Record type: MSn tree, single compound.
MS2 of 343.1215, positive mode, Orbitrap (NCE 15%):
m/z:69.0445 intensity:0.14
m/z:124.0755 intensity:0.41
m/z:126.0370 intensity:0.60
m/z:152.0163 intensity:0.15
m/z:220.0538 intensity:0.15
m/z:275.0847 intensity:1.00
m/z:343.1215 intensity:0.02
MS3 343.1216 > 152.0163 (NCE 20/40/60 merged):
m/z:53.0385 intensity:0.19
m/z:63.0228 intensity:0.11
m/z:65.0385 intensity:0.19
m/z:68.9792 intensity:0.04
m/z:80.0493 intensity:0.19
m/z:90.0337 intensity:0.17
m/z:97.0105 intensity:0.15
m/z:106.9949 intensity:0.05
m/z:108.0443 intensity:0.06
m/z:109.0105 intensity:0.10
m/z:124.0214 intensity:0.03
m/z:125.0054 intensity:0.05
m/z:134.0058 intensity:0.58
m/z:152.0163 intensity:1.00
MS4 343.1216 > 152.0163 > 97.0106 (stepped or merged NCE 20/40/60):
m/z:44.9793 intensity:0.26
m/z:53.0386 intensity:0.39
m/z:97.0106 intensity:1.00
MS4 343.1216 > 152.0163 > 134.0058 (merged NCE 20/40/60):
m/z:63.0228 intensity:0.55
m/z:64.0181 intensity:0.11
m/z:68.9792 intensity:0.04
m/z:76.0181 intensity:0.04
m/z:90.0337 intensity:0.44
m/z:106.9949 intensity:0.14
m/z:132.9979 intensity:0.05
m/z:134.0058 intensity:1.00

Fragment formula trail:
C17H19N4O2S+ -(C10H13N3O)-> C7H6NOS+ -(C2HNO)-> C5H5S+
C17H19N4O2S+ -(C10H13N3O)-> C7H6NOS+ -(H2O)-> C7H4NS+
1. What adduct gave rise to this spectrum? [M+H]+
2. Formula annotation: C17H18N4O2S
3. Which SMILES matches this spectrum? COc1ccccc1NC(=O)NCC(c1cccs1)n1cccn1
